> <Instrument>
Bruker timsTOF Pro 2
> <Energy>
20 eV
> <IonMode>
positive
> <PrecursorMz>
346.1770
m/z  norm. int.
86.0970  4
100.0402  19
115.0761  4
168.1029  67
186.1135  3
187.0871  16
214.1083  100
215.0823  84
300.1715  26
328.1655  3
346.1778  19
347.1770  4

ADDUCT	[M+H]+
NEUTRAL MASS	345.1689
CANDIDATE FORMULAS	C10H25ClFN7O3 (+1.7 ppm), C18H23N3O4 (+2.5 ppm), C13H29F2N3OS2 (-6.6 ppm), C11H20FN9O3 (+7.0 ppm), C15H27N3O4S (-7.3 ppm); 48 CHNOPSFCl formulas within 10 ppm
FORMULA	C18H23N3O4
RDBE	9
SMILES	C(Cc1nc(-c2ccc(C)cc2)no1)C(=O)NC(C(=O)O)C(C)(C)C
